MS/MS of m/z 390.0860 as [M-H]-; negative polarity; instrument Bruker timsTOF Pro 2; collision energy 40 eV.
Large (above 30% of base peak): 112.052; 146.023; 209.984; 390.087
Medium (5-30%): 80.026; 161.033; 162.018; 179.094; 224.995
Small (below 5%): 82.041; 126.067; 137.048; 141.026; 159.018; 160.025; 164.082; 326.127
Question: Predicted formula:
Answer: C14H16F3N5O3S
Question: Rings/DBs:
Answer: 8
Question: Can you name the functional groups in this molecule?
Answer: methoxy; sulfonamide; pyridine; trifluoromethyl
Question: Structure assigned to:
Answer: N-[2-(methoxymethyl)-5H,6H,7H,8H-[1,2,4]triazolo[1,5-a]pyridin-8-yl]-6-(trifluoromethyl)pyridine-3-sulfonamide
Question: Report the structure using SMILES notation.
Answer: N(C1CCCn2nc(COC)nc21)S(=O)(=O)c1ccc(C(F)(F)F)nc1
